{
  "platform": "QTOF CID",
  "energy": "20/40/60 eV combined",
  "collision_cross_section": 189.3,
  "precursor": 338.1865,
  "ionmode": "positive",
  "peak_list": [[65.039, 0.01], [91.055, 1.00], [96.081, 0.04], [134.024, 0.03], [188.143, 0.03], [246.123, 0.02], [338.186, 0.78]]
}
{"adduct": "[M+H]+", "candidate_formulas": "C20H23N3O2 (+0.6 ppm), C15H26F3N3S (-2.2 ppm), C12H24FN5O5 (+9.1 ppm); 29 CHNOPSFCl formulas within 10 ppm", "formula": "C20H23N3O2", "precursor_ion": "C20H24N3O2+", "fragments": "96.081 C6H10N+; 91.055 C7H7+", "diagnostic_ions": "91.055 = benzyl/tropylium", "smiles": "Cc1oc(C#N)cc1C(=O)NC(C)C1CCN(Cc2ccccc2)C1"}
